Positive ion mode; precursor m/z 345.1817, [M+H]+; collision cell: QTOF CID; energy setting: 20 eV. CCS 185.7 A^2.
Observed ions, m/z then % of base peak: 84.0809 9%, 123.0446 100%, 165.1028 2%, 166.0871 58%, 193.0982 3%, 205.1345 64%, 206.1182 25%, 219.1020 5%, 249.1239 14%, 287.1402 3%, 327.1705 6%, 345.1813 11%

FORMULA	C19H24N2O4
SMILES	Cc1cc(C)c(C(=O)NCCN(C(=O)c2oc(C)cc2C)C2CC2)o1
NAME	N-cyclopropyl-N-{2-[(3,5-dimethylfuran-2-yl)formamido]ethyl}-3,5-dimethylfuran-2-carboxamide
